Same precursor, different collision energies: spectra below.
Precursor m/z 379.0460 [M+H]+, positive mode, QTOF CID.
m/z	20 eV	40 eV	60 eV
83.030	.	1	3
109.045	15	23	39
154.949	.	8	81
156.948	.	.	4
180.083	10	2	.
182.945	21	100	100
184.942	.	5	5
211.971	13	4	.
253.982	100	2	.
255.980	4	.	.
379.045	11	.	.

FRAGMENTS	253.982 C10H9BrNO2+; 154.949 C6H4Br+; 109.045 C7H6F+
FORMULA	C17H16BrFN2O2
SMILES	O=C(CCNC(=O)c1ccc(Br)cc1)NCc1ccc(F)cc1
